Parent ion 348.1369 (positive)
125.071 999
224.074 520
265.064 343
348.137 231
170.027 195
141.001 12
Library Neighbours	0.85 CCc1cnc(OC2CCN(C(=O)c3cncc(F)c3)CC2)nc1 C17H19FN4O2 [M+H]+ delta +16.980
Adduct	[M+H]+
Candidate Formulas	C17H21N3O3S (-2.1 ppm), C19H22ClNO3 (+2.3 ppm), C17H19ClFN5 (-4.8 ppm); 39 CHNOPSFCl formulas within 5 ppm
Formula	C17H21N3O3S
Fragments	224.074 C11H14NO2S+; 170.027 C7H8NO2S+; 125.071 C6H9N2O+
Smiles	Cc1cc(OC2CCN(S(=O)(=O)c3ccccc3)CC2)nc(C)n1
Instrument	Orbitrap ID-X
Collision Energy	15% (normalized)
